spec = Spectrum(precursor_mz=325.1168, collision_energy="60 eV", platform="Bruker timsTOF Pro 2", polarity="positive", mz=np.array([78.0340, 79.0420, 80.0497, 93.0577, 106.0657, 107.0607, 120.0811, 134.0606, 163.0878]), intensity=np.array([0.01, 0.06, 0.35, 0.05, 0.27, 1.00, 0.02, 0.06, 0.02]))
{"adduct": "[M+H]+", "formula": "C16H15F3N2O2", "smiles": "c1cnccc1CNC(=O)C(C)Oc1ccccc1C(F)(F)F"}
